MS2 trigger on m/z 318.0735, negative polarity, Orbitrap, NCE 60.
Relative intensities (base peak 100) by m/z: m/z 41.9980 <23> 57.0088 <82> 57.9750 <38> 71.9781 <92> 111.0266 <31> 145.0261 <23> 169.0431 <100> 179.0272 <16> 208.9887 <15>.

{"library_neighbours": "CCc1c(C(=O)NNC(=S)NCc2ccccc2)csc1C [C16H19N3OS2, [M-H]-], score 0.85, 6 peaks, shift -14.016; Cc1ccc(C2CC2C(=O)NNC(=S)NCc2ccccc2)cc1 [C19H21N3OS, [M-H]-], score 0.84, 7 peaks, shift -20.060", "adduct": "[M-H]-", "neutral_mass": "319.0813", "formula": "C15H17N3OS2", "rdbe": "9", "smiles": "CCc1cc(C(=O)NNC(=S)NCc2ccccc2)cs1"}
